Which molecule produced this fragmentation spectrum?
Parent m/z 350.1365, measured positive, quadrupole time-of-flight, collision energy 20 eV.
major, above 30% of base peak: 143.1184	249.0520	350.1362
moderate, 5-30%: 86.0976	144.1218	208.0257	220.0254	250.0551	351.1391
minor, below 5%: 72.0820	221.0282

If [M+H]+ is correct, the neutral compound is 350.1365 - 1.0073 = 349.1292 Da.
Mass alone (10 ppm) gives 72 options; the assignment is C17H23N3OS2, error +2.8 ppm, RDBE 8.
Fragment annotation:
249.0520 C12H13N2S2+, loss of C5H11NO
220.0254 C11H10NS2+, loss of C6H14N2O
208.0257 C10H10NS2+, loss of C7H14N2O
143.1184 C7H15N2O+, loss of C10H9NS2
86.0976 C5H12N+, loss of C12H12N2OS2
Cleavage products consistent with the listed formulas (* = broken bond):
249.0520 *CN1CCc2sc(-c3csc(C)n3)cc2C1
220.0254 *CCc1sc(-c2csc(C)n2)cc1C*
Taken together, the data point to CCN(CC)C(=O)CN1CCc2sc(-c3csc(C)n3)cc2C1 (C17H23N3OS2).
